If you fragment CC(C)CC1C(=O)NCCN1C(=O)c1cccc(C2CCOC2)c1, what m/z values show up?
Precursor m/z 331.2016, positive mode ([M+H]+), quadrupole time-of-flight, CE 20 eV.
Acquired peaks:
|Peak|Mass|Intensity|
|:---|:---|:---|
|1|303.208|100|
|2|218.119|74|
|3|331.203|42|
|4|175.077|12|
Ion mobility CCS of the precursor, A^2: 177.7
